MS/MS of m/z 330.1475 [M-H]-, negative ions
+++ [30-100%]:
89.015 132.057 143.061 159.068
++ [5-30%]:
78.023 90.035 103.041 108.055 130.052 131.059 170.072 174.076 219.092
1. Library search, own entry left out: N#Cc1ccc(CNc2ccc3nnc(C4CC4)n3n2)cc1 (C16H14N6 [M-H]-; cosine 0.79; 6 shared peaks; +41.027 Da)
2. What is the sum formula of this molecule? C18H17N7
3. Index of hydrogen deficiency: 14
4. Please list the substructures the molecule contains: benzene ring; pyrazole
5. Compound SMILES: c1cc(-c2ccc(CNc3ccc4nnc(C5CC5)n4n3)cc2)[nH]n1
6. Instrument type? Bruker timsTOF Pro 2
7. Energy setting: 60 eV
8. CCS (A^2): 188.4
